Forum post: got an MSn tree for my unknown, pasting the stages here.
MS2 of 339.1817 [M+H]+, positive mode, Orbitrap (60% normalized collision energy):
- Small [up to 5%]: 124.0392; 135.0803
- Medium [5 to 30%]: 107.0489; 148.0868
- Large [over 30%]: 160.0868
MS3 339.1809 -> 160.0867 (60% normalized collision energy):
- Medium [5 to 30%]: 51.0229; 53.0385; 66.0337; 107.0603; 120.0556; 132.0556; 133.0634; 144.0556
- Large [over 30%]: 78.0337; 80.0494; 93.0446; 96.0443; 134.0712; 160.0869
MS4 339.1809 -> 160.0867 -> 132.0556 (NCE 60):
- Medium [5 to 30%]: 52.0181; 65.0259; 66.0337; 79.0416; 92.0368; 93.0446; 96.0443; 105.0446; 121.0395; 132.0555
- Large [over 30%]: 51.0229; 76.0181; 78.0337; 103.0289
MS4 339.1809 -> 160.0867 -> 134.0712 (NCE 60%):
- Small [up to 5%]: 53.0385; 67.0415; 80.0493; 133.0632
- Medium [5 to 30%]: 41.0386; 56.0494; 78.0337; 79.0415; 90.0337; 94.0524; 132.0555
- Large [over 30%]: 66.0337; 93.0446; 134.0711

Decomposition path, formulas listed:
C19H23N4O2+ -(C10H13NO2)-> C9H10N3+ -(C2H4)-> C7H6N3+
C19H23N4O2+ -(C10H13NO2)-> C9H10N3+ -(C2H2)-> C7H8N3+
Question: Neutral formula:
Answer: C19H22N4O2
Question: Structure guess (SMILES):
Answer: c1cc(OCC)ccc1CC(=O)NCCc1nc2cccnc2n1C
Question: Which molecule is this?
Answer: 2-(4-ETHOXYPHENYL)-N-(2-{3-METHYL-3H-IMIDAZO[4,5-B]PYRIDIN-2-YL}ETHYL)ACETAMIDE
